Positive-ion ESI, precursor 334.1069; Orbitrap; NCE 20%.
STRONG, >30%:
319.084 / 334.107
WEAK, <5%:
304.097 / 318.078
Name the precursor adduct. [M+H]+. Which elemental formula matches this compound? C20H15NO4. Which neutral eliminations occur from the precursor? CH3 (a methyl radical) to 319.084; CH2O (formaldehyde) to 304.097. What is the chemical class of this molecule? Benzophenanthridine alkaloids. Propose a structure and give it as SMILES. CN1Cc2c(ccc3c2OCO3)-c2ccc3cc4c(cc3c21)OCO4. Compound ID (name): Dihydrosanguinarine. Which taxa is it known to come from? Chelidonium majus, Papaver somniferum, among others.
